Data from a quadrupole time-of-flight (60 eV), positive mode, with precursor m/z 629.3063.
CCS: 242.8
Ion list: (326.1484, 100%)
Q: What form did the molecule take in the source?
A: [2M+Na]+
Q: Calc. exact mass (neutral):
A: 303.1583
Q: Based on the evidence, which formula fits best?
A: C16H21N3O3
Q: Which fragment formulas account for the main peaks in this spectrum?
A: 326.1484 C16H21N3NaO3+
